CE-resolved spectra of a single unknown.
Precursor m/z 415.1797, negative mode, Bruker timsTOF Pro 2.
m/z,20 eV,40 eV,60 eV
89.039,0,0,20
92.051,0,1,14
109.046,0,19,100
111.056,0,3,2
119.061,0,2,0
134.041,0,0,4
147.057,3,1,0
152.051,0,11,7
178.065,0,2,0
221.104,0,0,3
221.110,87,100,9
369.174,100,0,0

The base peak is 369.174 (C20H22FN4O2-) when the collision energy is low and 109.046 (C7H6F-) when it is high.
ADDUCT: [M+HCOO]-
FORMULA: C20H23FN4O2
SMILES: Cc1ccc(C(=O)N2CCN(C(=O)NCc3ccncc3C)CC2)cc1F
